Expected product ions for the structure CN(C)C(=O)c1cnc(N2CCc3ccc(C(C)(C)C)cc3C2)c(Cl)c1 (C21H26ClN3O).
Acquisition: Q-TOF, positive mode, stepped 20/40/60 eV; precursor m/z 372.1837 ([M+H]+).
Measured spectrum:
ions = [(169.017, 16, "C7H6ClN2O+"), (212.059, 41, "C9H11ClN3O+"), (271.064, 13, "C15H12ClN2O+"), (316.121, 19, "C17H19ClN3O+"), (372.185, 100, "C21H27ClN3O+")]
Collision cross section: 198.4
